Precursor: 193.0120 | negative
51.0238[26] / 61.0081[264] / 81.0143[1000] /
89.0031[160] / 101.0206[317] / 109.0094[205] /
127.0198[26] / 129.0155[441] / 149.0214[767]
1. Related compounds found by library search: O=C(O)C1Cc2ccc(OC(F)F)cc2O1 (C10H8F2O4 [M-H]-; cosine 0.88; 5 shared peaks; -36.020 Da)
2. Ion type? [M-H]-
3. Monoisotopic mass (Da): 194.0191
4. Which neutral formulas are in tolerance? C7H5F3O3 (+1.0 ppm), C13H6S (+1.3 ppm), C10H7FOS (-4.6 ppm), C5H10N2O2S2 (+4.7 ppm)
5. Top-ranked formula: C7H5F3O3
6. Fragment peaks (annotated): 149.0214 C6H4F3O-; 129.0155 C6H3F2O-; 101.0206 C5H3F2-
7. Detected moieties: carboxylic acid, furan, trifluoromethyl
8. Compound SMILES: O=C(O)Cc1cc(C(F)(F)F)co1
9. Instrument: Orbitrap ID-X, MSn scans merged into one pseudo-MS2
10. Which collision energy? merged NCE 15/20/40/60
